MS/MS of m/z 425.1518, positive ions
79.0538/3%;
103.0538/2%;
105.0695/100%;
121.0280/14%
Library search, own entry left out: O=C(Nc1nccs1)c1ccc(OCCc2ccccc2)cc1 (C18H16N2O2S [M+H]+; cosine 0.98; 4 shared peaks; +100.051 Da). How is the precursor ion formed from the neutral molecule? [M+H]+. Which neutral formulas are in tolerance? C13H30FN2O8PS (+0.2 ppm), C12H24ClF3N6O5 (-0.8 ppm), C21H26F2N2OS2 (-2.2 ppm), C15H20N8O7 (-2.3 ppm), C23H24N2O4S (-2.7 ppm); 110 CHNOPSFCl formulas within 5 ppm. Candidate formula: C23H24N2O4S. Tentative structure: CN(C)S(=O)(=O)c1ccc(NC(=O)c2ccc(OCCc3ccccc3)cc2)cc1. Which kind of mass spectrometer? Orbitrap ID-X. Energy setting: NCE 60.
